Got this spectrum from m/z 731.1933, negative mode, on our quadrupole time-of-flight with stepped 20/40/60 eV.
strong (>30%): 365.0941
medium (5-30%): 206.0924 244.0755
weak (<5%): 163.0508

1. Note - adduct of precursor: [2M-H]-
2. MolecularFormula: C15H18N4O5S
3. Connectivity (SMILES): Cc1noc(C)c1S(=O)(=O)N1CCN(C(=O)c2ccc(O)nc2)CC1
